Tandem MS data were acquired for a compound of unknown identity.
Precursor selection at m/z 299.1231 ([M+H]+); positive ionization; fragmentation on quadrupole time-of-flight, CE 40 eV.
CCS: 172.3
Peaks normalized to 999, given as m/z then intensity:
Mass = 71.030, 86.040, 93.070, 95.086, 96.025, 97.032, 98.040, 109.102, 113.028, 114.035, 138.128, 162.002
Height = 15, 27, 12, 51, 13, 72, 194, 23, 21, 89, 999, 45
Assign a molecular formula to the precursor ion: C14H20FN2O2S+
What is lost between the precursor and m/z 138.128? C5H4FNO2S
Which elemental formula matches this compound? C14H19FN2O2S
Rings/DBs: 6
Groups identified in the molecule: sulfonamide, pyridine, pyrrolidine, aryl fluoride
Please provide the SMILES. O=S(=O)(c1cncc(F)c1)N1CCC2(CCCCC2)C1
